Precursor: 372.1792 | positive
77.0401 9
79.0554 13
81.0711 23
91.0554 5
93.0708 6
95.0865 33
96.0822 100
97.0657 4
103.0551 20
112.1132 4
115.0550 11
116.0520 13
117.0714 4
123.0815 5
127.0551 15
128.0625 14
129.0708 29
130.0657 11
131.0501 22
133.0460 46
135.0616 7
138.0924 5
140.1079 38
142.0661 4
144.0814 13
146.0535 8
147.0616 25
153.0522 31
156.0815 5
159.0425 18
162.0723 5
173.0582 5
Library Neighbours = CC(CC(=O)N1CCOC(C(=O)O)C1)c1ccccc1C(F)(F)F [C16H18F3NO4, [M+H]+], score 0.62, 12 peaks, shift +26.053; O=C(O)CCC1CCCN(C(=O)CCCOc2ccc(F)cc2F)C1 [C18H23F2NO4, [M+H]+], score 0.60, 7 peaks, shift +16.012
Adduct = [M+H]+
Candidate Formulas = C12H24F3N7OS (+1.1 ppm), C19H24F3NO3 (+3.0 ppm), C14H27F2N3O4S (+7.8 ppm); 63 CHNOPSFCl formulas within 10 ppm
Formula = C19H24F3NO3
Fragments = 140.1079 C8H14NO+; 96.0822 C6H10N+; 95.0865 C7H11+
Rdbe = 7
Smiles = CC(CC(=O)N1CCCC(CCC(=O)O)C1)c1ccccc1C(F)(F)F
Instrument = Bruker timsTOF Pro 2
Collision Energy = 60 eV
Ccs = 178.1
